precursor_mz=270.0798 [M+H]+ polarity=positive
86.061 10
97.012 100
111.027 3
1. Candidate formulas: C12H15NO4S (+1.3 ppm), C7H10F3N5O3 (-3.9 ppm), C8H14F2N3O3P (-5.8 ppm), C9H14ClF2N3O2 (-6.5 ppm), C11H18Cl2FNO (-9.0 ppm); 23 CHNOPSFCl formulas within 10 ppm
2. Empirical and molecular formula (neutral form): C12H15NO4S
3. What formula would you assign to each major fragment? 111.027 C6H7S+; 97.012 C5H5S+; 86.061 C4H8NO+
4. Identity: 4-[3-(thiophen-2-yl)propanoyl]morpholine-2-carboxylic acid
5. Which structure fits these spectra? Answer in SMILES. O=C(O)C1CN(C(=O)CCc2cccs2)CCO1
6. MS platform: Bruker timsTOF Pro 2
7. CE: 60 eV
8. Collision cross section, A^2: 154.2
